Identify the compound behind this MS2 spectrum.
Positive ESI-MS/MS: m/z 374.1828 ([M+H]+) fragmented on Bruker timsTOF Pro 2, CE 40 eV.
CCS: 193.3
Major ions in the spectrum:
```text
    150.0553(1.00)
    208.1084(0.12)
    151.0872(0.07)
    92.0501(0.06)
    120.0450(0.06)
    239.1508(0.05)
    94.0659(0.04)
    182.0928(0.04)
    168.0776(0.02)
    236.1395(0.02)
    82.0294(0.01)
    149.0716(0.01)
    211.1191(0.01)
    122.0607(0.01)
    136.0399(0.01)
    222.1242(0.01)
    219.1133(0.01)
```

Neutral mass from [M+H]+: 374.1828 - 1.0073 = 373.1755 Da.
Got 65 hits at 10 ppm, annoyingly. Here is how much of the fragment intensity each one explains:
C18H23N5O4 +1.4 ppm, 100%
C15H24FN5O5 -1.7 ppm, 100%
C16H28N3O5P -3.0 ppm, 100%
Tied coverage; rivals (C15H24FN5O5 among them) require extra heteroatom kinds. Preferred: C18H23N5O4, +1.4 ppm, RDBE 10.
Taking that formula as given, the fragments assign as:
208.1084 C10H14N3O2+, loss of C8H10N2O2
182.0928 C8H12N3O2+, loss of C10H12N2O2
151.0872 C8H11N2O+, loss of C10H13N3O3
150.0553 C8H8NO2+, loss of C10H16N4O2
120.0450 C7H6NO+, loss of C11H18N4O3
94.0659 C6H8N+, loss of C12H16N4O4
92.0501 C6H6N+, loss of C12H18N4O4
Fragmentation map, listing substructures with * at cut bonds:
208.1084 *C1CCN(c2cc(=O)n(C)c(=O)n2C)C1
150.0553 *C(=O)c1ccc(C)nc1OC
120.0450 *c1ccc(C)nc1OC
94.0659 *c1ccc(C)nc1*
Compound: COc1nc(C)ccc1C(=O)NC1CCN(c2cc(=O)n(C)c(=O)n2C)C1; Formula: C18H23N5O4
